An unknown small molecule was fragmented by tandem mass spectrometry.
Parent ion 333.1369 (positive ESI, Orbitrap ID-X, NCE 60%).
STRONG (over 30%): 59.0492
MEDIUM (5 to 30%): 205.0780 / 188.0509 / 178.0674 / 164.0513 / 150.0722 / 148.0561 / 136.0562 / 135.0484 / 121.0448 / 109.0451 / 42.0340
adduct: [M+H]+
formula: C16H17FN4O3
groups: methoxy; benzene ring; pyrazole; aryl fluoride
smiles: COC(C)c1noc(COc2ccc(F)cc2-c2ccnn2C)n1
